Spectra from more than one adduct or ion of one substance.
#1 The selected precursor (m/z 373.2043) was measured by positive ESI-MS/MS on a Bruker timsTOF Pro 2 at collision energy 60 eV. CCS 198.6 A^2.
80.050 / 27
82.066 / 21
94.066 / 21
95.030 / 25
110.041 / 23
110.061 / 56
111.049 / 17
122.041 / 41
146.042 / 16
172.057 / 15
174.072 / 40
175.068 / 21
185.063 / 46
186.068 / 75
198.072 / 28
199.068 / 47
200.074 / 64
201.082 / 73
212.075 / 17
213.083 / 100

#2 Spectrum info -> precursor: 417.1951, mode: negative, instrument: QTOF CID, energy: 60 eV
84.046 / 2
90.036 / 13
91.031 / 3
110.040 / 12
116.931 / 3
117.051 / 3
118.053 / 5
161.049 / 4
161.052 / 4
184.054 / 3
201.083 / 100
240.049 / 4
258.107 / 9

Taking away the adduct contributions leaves 372.1970 from 373.2043 as [M+H]+, 372.1969 from 417.1951 as [M+HCOO]-.
Question: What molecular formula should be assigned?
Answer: C20H25FN4O2
Question: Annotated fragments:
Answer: from the [M+HCOO]- precursor, 258.107 C14H13FN3O-, 201.083 C12H10FN2-, 161.052 C9H6FN2-
Question: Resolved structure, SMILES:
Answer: CN1C(=O)CC(CNC(=O)C(C)(C)C)C1c1cnn(-c2ccc(F)cc2)c1
